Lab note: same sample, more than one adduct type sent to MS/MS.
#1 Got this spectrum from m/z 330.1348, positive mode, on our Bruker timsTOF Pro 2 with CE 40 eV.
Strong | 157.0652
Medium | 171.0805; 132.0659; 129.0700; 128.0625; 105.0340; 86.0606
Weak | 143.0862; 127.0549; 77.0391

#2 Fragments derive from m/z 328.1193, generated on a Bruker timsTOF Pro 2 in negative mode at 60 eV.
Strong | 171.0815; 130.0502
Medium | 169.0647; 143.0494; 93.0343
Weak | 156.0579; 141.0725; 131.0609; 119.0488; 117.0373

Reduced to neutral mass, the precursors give 329.1275 from 330.1348 as [M+H]+, 329.1266 from 328.1193 as [M-H]-.
Question: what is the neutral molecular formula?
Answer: C18H19NO5
Question: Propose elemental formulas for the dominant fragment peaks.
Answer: from the [M+H]+ precursor, 157.0652 C11H9O+; 132.0659 C5H10NO3+; 129.0700 C10H9+; 128.0625 C10H8+; 86.0606 C4H8NO+
Question: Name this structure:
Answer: 4-[3-(5-phenylfuran-2-yl)propanoyl]morpholine-2-carboxylic acid
Question: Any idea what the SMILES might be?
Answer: O=C(O)C1CN(C(=O)CCc2ccc(-c3ccccc3)o2)CCO1
